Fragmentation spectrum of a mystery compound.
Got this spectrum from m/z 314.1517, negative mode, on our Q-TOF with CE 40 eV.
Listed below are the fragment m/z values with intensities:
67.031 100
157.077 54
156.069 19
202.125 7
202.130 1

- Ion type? [M-H]-
- Neutral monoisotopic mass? 315.1583
- Peak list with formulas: 202.125 C13H16NO-; 157.077 C10H9N2-; 67.031 C3H3N2-
- Give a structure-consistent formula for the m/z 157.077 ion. C10H9N2-
- Identify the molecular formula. C17H21N3O3
- In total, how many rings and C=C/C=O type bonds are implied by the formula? 9
- Predicted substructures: carboxylic acid, amide, benzene ring, imidazole
- Proposed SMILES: CC(C)CC(NC(=O)c1ccc(Cn2ccnc2)cc1)C(=O)O
